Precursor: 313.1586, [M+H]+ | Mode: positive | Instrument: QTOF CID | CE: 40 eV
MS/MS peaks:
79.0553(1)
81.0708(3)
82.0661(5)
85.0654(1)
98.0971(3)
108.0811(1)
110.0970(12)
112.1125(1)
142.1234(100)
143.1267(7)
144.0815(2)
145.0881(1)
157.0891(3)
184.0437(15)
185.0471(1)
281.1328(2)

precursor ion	C15H25N2O3S+
formula	C15H24N2O3S
groups	methoxy, secondary amine, aniline nitrogen, benzene ring, piperidine
smiles	COCC1(CNc2ccccc2S(C)(=O)=O)CCNCC1
name	2-methanesulfonyl-N-{[4-(methoxymethyl)piperidin-4-yl]methyl}aniline
